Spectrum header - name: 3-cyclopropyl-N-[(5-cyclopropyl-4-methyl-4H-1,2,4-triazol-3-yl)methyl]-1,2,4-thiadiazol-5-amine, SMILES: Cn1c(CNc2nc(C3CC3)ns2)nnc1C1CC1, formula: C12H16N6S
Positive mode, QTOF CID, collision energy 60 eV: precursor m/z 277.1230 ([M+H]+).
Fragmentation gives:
m/z (Th): 67.0425 68.0502 78.0341 80.0499 81.0450 82.0656 83.0628 87.0017 93.0450 95.0607 96.0563 97.0636 100.0219 121.0632 122.0716 124.0872 134.0715 135.0799 136.0872 154.0440
INTENSITY: 6 36 9 4 14 100 16 13 9 9 7 6 47 5 88 30 28 12 60 8
CCS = 167.4
